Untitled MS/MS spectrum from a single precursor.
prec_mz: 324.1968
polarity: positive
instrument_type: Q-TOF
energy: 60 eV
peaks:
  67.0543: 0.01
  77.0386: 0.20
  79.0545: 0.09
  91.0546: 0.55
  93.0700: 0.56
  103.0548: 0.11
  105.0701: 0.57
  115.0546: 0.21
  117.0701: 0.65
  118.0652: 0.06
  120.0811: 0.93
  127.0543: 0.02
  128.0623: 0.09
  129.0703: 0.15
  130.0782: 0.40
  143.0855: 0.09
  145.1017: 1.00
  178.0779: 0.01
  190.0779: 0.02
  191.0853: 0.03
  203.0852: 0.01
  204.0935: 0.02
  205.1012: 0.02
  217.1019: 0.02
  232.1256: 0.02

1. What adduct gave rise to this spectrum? [M+H]+
2. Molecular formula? C21H25NO2
3. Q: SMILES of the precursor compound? COCc1ccccc1CNC(=O)Cc1ccc2c(c1)CCCC2
